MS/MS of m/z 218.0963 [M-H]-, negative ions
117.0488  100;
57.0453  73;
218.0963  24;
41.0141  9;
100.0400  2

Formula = C8H17N3O2S
Fragments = 117.0488 C4H9N2S-, 57.0453 C2H5N2-, 41.0141 CHN2-
Class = Organic acids and derivatives / Carboxylic acids and derivatives
Smiles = CC(N)=NCCSCCC(N)C(=O)O
Name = (2S)-2-amino-4-[2-(ethanimidoylamino)ethylsulfanyl]butanoic acid
Instrument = Orbitrap ID-X
Collision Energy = stepped or merged NCE 15/20/60
